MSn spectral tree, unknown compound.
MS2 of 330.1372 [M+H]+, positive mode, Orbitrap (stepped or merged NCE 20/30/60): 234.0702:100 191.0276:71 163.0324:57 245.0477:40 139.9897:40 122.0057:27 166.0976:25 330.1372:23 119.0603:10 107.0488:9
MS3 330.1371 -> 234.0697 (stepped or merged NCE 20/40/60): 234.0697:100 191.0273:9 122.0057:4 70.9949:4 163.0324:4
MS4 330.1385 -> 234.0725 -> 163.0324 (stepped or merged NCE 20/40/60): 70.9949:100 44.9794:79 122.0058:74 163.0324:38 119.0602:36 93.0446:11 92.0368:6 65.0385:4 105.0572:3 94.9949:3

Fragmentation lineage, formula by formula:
C16H20N5OS+ -(C5H8N2)-> C11H12N3OS+
Which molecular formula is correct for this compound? C16H19N5OS. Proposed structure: Cc1cc(C)n(CCNC(=O)c2nc(-n3cccc3)sc2C)n1.
